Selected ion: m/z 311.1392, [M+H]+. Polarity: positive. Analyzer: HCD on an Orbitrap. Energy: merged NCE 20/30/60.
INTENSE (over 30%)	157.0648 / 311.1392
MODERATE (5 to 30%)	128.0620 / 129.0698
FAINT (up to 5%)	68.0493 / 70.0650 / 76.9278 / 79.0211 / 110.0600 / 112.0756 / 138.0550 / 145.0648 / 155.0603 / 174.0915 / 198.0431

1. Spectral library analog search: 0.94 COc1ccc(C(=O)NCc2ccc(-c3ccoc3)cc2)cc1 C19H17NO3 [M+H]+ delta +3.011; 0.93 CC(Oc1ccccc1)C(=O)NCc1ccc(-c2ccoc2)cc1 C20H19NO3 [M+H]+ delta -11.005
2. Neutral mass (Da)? 310.1317
3. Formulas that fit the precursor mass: C9H20FN6O3P (+0.2 ppm), C18H18N2O3 (+0.6 ppm), C10H22N4O5S (+2.7 ppm), C15H19FN2O4 (-3.1 ppm), C16H23O4P (-4.7 ppm); 21 CHNOPSFCl formulas within 5 ppm
4. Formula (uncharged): C18H18N2O3
5. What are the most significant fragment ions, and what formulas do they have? 157.0648 C11H9O+; 138.0550 C7H8NO2+; 129.0698 C10H9+; 128.0620 C10H8+; 112.0756 C6H10NO+
6. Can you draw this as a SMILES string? Cc1noc(C)c1CC(=O)NCc1ccc(-c2ccoc2)cc1
